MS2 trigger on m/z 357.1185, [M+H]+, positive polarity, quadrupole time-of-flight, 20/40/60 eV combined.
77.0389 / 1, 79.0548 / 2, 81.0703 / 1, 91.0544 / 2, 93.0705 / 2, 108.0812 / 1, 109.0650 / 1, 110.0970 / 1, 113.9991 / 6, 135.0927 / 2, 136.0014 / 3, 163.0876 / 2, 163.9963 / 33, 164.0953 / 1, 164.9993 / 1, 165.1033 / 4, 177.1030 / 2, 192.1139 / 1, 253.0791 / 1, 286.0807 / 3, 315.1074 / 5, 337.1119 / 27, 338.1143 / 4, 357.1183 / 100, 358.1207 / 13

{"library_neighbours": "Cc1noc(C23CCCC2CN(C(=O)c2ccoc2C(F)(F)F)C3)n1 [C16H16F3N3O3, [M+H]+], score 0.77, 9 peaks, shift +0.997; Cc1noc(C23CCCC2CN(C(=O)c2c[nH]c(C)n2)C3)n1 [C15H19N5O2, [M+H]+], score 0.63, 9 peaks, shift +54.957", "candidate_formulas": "C22H22Cl2 (+3.8 ppm), C15H15F3N4O3 (+4.5 ppm), C15H21FN4OS2 (-8.0 ppm); 98 CHNOPSFCl formulas within 10 ppm", "formula": "C15H15F3N4O3", "fragments": "337.1119 C15H15F2N4O3+, 315.1074 C13H14F3N4O2+, 163.9963 C5HF3NO2+", "smiles": "Cc1nnc(C23CCCC2CN(C(=O)c2ncoc2C(F)(F)F)C3)o1"}
